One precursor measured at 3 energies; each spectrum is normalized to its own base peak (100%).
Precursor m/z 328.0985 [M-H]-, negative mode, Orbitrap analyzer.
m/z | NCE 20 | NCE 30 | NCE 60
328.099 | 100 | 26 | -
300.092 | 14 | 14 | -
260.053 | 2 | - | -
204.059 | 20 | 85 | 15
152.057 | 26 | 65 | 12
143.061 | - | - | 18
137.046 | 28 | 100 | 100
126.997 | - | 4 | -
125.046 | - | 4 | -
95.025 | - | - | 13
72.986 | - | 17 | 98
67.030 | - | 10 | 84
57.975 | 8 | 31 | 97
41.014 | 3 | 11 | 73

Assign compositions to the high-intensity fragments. 204.059 C10H10N3S-. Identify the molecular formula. C14H15N7OS. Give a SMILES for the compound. c1ccccc1CCc1nnc(NC(=O)C(C)n2cnnn2)s1.
